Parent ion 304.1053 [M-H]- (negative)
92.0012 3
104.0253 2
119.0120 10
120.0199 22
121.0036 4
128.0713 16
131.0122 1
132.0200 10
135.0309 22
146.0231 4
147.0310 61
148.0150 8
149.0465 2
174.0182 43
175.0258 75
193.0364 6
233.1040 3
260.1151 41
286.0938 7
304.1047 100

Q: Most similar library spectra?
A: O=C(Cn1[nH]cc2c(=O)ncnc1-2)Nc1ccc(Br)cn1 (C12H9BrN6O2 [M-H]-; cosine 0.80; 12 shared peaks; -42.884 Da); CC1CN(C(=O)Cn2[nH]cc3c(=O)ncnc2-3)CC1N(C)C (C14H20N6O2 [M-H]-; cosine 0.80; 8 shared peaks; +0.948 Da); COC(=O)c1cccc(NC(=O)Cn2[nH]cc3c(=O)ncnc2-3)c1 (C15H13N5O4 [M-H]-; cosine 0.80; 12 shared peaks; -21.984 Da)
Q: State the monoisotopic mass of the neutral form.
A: 305.1124
Q: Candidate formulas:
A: C13H15N5O4 (+0.6 ppm), C9H20FNO9 (+1.2 ppm), C8H16ClN9O2 (+3.4 ppm), C13H15F4N3O (-8.4 ppm); 35 CHNOPSFCl formulas within 10 ppm
Q: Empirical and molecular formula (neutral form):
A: C13H15N5O4
Q: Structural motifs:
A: carboxylic acid, amide, pyrrolidine, pyrazole, pyrimidine
Q: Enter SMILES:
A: CC1CCC(C(=O)O)N1C(=O)Cn1[nH]cc2c(=O)ncnc1-2
Q: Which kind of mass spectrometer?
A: Bruker timsTOF Pro 2
Q: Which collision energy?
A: stepped 20/40/60 eV
Q: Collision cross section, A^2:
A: 166.2
